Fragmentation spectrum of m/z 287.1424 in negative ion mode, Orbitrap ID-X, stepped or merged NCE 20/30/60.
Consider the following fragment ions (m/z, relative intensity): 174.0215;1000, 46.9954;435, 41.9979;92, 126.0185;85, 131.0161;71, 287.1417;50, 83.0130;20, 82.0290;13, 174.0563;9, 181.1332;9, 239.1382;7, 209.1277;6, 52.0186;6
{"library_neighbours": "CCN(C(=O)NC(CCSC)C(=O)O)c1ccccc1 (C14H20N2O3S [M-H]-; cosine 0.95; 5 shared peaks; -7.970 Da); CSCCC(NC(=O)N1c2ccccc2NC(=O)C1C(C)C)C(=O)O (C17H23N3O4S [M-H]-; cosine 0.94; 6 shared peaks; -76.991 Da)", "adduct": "[M-H]-", "neutral_mass": "288.1508", "formula": "C13H24N2O3S", "fragments": "174.0215 C6H8NO3S-; 131.0161 C5H7O2S-; 126.0185 C5H4NO3-; 46.9954 CH3S-; 41.9979 CNO-", "class": "Organic acids and derivatives / Carboxylic acids and derivatives", "smiles": "CSCCC(NC(=O)N1CC(C)CC(C)C1)C(=O)O"}
